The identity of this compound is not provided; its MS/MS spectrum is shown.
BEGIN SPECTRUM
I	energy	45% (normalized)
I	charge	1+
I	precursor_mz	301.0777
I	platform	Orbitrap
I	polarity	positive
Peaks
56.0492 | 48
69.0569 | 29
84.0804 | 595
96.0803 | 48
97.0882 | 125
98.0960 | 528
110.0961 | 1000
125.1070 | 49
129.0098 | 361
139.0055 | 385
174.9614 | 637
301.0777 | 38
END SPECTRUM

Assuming [M+H]+, subtracting the adduct gives 301.0777 - 1.0073 = 300.0704 Da for the neutral.
formula_candidates=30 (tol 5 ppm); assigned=C13H17ClN2O2S; error=+1.7 ppm; rdbe=6
Assigned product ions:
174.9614 C6H4ClO2S+, loss of C7H14N2
125.1070 C7H13N2+, loss of C6H5ClO2S
110.0961 C7H12N+, loss of C6H6ClNO2S
98.0960 C6H12N+, loss of C7H6ClNO2S
97.0882 C6H11N+, loss of C7H7ClNO2S
96.0803 C6H10N+, loss of C7H8ClNO2S
84.0804 C5H10N+, loss of C8H8ClNO2S
56.0492 C3H6N+, loss of C10H12ClNO2S
The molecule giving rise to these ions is O=S(=O)(c1cccc(Cl)c1)N1CC(N2CCCC2)C1 (C13H17ClN2O2S).
